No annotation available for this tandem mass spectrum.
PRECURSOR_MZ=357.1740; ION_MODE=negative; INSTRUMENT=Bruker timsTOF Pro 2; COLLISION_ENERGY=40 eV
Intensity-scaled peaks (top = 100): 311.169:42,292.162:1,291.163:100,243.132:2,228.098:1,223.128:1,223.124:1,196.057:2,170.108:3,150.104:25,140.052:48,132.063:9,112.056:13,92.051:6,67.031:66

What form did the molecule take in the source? [M+HCOO]-. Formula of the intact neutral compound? C15H22F2N4O. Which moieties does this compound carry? urea; piperidine; imidazole. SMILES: O=C(NC1CCC(F)(F)CC1)N1CCC(n2ccnc2)CC1. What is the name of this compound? N-(4,4-difluorocyclohexyl)-4-(1H-imidazol-1-yl)piperidine-1-carboxamide.
